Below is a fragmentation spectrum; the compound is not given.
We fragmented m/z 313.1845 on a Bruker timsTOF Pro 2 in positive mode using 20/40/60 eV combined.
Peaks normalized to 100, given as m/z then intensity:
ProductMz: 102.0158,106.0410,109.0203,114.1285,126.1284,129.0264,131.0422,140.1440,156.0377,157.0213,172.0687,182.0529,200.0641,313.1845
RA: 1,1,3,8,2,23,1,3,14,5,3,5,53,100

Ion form [M+H]+; neutral M computed as 313.1845 - 1.0073 = 312.1772.
My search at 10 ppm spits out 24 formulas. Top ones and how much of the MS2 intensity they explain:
C10H20N10O2 +0.5 ppm, 67%
C10H28N6OS2 +2.0 ppm, 95%
C15H22F2N4O +3.4 ppm, 100%
C9H24N6O6 +4.8 ppm, 76%
The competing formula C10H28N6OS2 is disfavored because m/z 131.0422, explained by C15H22F2N4O as C5H5F2N2+, is not a subformula ion of it.
Best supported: C15H22F2N4O, mass error +3.4 ppm, RDBE 6.
Taking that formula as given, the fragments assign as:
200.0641 C8H8F2N3O+, loss of C7H15N
182.0529 C8H6F2N3+, loss of C7H17NO
172.0687 C7H8F2N3+, loss of C8H15NO
157.0213 C6H3F2N2O+, loss of C9H20N2
156.0377 C6H4F2N3+, loss of C9H19NO
129.0264 C5H3F2N2+, loss of C10H20N2O
114.1285 C7H16N+, loss of C8H7F2N3O
These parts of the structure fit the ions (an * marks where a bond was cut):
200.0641 *CCNC(=O)c1cc(C(F)F)ncn1
157.0213 *C(=O)c1cc(C(F)F)ncn1
129.0264 *c1cc(C(F)F)ncn1
114.1285 *N1CCCC(C)(C)C1
Verdict: CC1(C)CCCN(CCNC(=O)c2cc(C(F)F)ncn2)C1 (formula C15H22F2N4O).
